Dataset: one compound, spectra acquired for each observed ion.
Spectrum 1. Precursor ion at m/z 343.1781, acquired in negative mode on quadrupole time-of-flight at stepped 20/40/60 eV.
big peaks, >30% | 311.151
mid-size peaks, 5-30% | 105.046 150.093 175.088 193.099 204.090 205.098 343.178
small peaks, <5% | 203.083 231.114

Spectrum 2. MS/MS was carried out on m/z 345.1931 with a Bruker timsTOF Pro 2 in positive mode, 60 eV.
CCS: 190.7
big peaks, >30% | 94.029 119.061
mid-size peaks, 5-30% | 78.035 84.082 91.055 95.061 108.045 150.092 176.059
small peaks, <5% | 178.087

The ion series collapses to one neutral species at 344.1854 from 343.1781 as [M-H]-, 344.1858 from 345.1931 as [M+H]+.
FORMULA: C18H24N4O3
FRAGMENTS: from the [M-H]- precursor, 311.151 C17H19N4O2-, 205.098 C11H13N2O2-, 204.090 C11H12N2O2-, 193.099 C10H13N2O2-, 105.046 C6H5N2-
SMILES: COC1CC(c2ncc[nH]2)N(C(=O)c2cc(O)nc(CC(C)C)c2)C1
